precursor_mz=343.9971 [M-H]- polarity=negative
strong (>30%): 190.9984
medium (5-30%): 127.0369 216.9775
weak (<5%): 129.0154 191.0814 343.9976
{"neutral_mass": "345.0038", "candidate_formulas": "C9H14Cl2N3O5P (-1.3 ppm), C14H10ClF2NO3S (+1.7 ppm), C11H9F5NO2PS (+9.3 ppm); 116 CHNOPSFCl formulas within 10 ppm", "formula": "C14H10ClF2NO3S", "precursor_ion": "C14H9ClF2NO3S-", "groups": "amide, sulfone, benzene ring, aryl fluoride, aryl chloride", "smiles": "S(=O)(=O)(CC(=O)Nc1cccc(Cl)c1)c1ccc(F)c(F)c1", "name": "N-(3-chlorophenyl)-2-(3,4-difluorobenzenesulfonyl)acetamide", "instrument": "Bruker timsTOF Pro 2", "collision_energy": "20 eV", "ccs": "171.0"}
